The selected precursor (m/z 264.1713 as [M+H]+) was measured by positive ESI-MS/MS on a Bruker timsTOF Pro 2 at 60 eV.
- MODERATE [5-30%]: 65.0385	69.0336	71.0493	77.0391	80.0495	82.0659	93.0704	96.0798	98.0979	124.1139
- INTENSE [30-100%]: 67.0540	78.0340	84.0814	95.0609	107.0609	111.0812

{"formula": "C14H21N3O2", "smiles": "O=C(CN1CCCC1CCCO)Nc1cccnc1"}
